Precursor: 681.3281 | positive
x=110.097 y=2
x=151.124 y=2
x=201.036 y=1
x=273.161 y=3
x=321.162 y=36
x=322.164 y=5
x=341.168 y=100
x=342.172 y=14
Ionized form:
[2M+H]+
Monoisotopic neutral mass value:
340.1598
Based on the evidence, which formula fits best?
C17H22F2N2O3
Structure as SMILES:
COc1ccc(C(=O)N2CCC3(CCCNC3)C2)c(OC(F)F)c1
MS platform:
Bruker timsTOF Pro 2
Energy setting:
stepped 20/40/60 eV
CCS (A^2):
249.9
